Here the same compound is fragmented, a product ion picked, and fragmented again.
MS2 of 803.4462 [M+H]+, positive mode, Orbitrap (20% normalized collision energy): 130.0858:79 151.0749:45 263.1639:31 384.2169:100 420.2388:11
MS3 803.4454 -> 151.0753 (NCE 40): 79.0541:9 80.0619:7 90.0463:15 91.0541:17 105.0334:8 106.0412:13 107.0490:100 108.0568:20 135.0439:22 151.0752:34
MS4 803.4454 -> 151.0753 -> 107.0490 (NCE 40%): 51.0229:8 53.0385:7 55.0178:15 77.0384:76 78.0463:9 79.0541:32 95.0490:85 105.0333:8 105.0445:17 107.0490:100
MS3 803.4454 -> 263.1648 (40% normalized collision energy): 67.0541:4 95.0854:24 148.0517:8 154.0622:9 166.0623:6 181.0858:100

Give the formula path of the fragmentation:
C46H63N2O10+ -(C37H52N2O8)-> C9H11O2+ -(C2H4O)-> C7H7O+
C46H63N2O10+ -(C30H40N2O7)-> C16H23O3+
1. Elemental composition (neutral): C46H62N2O10
2. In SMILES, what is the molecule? COc1cc(C(C(=O)N2CCCCC2C(=O)OC(CCc2ccc(OC)c(OC)c2)c2cccc(OCCN3CCOCC3)c2)C2CCCCC2)cc(OC)c1OC
3. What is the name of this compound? SAFit2
